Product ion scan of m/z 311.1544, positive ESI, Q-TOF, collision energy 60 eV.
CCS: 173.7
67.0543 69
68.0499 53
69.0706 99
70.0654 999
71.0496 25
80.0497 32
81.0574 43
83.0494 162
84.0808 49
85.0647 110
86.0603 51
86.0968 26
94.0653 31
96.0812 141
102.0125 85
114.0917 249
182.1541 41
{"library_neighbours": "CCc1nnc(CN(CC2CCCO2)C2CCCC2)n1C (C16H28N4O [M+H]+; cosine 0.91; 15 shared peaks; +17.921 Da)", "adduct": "[M+H]+", "formula": "C14H22N4O2S", "smiles": "O=C(CN(CC1CCCO1)C1CCCC1)Nc1nncs1"}
